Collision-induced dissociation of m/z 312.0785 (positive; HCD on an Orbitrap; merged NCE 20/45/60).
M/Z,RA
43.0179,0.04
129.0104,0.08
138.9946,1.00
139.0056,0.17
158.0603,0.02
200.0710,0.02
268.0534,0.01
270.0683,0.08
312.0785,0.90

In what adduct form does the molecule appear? [M+H]+. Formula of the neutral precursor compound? C18H14ClNO2. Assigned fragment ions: 270.0683 C16H13ClNO+; 138.9946 C7H4ClO+; 43.0179 C2H3O+. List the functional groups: ketone, benzene ring, pyridine, aryl chloride. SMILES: CC(=O)c1c(C)c(C(=O)c2ccc(Cl)cc2)n2ccccc12.
